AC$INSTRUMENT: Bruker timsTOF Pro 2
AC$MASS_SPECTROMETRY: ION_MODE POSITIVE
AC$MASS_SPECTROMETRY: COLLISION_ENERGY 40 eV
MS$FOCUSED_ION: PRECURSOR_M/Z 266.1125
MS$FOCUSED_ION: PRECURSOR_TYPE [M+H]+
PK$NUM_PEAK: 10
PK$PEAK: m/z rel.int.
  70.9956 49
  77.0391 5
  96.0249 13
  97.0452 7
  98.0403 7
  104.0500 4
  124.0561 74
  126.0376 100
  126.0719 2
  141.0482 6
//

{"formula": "C13H16FN3S", "smiles": "CCc1nc(CNC(C)c2cncc(F)c2)cs1"}
